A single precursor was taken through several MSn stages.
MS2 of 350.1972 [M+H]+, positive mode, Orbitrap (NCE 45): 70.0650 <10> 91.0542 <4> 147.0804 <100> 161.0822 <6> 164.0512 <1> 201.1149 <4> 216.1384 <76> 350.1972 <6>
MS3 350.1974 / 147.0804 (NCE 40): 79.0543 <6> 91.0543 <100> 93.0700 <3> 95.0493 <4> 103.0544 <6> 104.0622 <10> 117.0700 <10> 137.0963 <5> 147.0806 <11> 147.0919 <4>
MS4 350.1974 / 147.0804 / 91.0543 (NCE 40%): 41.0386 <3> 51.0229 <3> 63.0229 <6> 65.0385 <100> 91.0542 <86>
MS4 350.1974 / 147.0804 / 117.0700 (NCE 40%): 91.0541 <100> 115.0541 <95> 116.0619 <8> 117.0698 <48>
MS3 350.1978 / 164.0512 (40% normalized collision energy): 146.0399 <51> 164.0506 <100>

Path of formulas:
C20H24N5O+, minus C10H13N5 gives C10H11O+, minus C3H4O gives C7H7+
C20H24N5O+, minus C10H13N5 gives C10H11O+, minus CH2O gives C9H9+
formula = C20H23N5O
smiles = CC(C)c1ccc(C(=O)N2CCN(c3cccc4nncn34)CC2)cc1
